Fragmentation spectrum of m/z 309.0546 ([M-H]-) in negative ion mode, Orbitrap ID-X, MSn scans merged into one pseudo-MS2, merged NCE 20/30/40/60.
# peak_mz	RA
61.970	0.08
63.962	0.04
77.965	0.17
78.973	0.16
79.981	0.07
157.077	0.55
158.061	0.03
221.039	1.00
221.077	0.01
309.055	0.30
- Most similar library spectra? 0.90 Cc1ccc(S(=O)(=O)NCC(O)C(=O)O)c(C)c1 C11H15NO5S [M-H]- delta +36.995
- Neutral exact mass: 310.0623
- Formula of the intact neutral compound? C13H14N2O5S
- What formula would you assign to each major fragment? 221.039 C10H9N2O2S-, 79.981 H2NO2S-, 78.973 HNO2S-, 77.965 NO2S-, 63.962 O2S-, 61.970 NOS-
- What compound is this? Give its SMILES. Cc1ccc(S(=O)(=O)NCC(O)C(=O)O)c2cccnc12
